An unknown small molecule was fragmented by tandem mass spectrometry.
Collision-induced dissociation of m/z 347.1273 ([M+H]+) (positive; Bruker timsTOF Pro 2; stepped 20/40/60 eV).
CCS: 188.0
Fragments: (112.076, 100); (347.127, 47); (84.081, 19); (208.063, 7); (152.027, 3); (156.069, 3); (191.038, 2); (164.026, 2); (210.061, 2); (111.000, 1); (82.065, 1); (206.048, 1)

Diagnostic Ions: 84.081 = tetrahydropyridinium (piperidine type)
Formula: C17H19ClN4O2
Smiles: Cc1c(NC(=O)C2CCCC(=O)N2C)cnn1-c1cccc(Cl)c1
